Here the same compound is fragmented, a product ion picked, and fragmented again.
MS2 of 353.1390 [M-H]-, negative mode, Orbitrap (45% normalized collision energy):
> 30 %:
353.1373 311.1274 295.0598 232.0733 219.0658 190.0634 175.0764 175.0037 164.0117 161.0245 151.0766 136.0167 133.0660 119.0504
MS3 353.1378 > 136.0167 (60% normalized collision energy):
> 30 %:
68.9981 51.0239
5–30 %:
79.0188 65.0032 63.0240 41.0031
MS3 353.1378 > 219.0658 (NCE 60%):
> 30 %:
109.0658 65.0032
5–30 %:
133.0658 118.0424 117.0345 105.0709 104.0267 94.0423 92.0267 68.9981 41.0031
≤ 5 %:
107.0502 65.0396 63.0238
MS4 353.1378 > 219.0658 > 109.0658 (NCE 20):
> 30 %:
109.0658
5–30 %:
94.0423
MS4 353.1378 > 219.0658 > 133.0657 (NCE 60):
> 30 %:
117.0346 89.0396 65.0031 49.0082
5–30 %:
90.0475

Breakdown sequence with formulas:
C21H21O5- -(C14H17O2)-> C7H4O3-
C21H21O5- -(C9H10O)-> C12H11O4- -(C5H2O3)-> C7H9O-
C21H21O5- -(C9H10O)-> C12H11O4- -(C3H2O3)-> C9H9O-
- What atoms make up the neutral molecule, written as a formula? C21H22O5
- Molecular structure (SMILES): COc1ccc(C2CC(=O)c3c(cc(O)c(CC=C(C)C)c3O)O2)cc1
